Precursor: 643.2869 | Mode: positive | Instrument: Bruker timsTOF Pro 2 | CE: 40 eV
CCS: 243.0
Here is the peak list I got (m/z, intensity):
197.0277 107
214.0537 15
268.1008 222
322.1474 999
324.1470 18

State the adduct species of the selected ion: [2M+H]+
Suggest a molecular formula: C17H23NO3S
Assigned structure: Cc1ccc(C(=O)N(C2CCC2)C2CCC2)cc1S(C)(=O)=O
